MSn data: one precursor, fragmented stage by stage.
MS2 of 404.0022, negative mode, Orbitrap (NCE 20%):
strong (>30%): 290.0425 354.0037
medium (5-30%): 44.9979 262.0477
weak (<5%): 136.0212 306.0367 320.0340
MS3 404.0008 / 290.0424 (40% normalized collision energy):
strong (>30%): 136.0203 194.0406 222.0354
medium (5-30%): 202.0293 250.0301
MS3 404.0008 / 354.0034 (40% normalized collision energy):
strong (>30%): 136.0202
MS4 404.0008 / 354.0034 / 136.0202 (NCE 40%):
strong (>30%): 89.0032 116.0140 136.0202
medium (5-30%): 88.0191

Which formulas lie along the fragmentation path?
C16H7F5NO4S-, minus CF2O2S gives C15H7F3NO2-
C16H7F5NO4S-, minus H2O3 gives C16H5F5NOS-, minus C9H2F4S gives C7H3FNO-
1. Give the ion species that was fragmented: [M-H]-
2. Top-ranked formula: C16H8F5NO4S
3. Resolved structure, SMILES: c1(F)cc(C#N)cc(Oc2ccc3c(c2C(F)F)C(O)C(F)(F)S3(=O)=O)c1
4. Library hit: HIF-2alpha-IN-1
